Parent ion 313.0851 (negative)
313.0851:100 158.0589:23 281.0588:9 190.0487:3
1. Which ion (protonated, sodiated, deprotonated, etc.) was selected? [M-H]-
2. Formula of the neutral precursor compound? C16H15ClN4O
3. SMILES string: COC(CNc1ncnc2ncccc12)c1ccccc1Cl
4. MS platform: Orbitrap ID-X
5. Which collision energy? NCE 20%
